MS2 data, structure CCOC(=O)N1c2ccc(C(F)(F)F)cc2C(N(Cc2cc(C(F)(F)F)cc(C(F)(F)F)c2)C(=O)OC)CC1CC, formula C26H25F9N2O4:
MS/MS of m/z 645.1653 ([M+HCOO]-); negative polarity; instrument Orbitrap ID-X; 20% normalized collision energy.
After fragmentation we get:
44.9978=1.00 CHO2-, 227.0294=0.27, 340.0389=0.09, 371.1196=0.06
